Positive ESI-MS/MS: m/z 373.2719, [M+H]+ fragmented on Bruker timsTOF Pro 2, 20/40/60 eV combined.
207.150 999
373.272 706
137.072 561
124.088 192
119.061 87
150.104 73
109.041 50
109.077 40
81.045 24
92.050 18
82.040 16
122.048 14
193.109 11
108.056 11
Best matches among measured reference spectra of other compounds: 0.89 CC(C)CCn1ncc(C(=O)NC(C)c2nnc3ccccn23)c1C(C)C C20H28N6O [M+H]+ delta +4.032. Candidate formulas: C17H33FN6O2 (-0.7 ppm), C19H36F4O2 (-1.4 ppm), C20H32N6O (+2.3 ppm), C19H37ClN4O (-2.6 ppm), C17H36N6OS (-6.7 ppm); 18 CHNOPSFCl formulas within 10 ppm. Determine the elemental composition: C20H32N6O. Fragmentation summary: 207.150 C12H19N2O+; 137.072 C7H9N2O+; 124.088 C6H10N3+. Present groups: amide; pyrazole. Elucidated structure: CC(C)CCn1ncc(C(=O)NC(C)c2nnc3n2CCCC3)c1C(C)C.
